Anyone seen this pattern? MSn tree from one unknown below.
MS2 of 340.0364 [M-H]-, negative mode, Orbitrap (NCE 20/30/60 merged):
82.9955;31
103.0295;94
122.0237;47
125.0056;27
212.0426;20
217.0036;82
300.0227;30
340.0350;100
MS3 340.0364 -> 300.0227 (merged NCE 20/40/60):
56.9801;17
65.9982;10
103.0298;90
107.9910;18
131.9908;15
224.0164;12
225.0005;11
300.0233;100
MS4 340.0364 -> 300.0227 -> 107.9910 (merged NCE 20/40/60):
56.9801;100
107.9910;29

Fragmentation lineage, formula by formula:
C14H9F3N3O2S- -(F2H2)-> C14H7FN3O2S-
FORMULA	C14H10F3N3O2S
SMILES	c1ccc(C(=O)NN=C(CC(=O)c2cccs2)C(F)(F)F)cn1
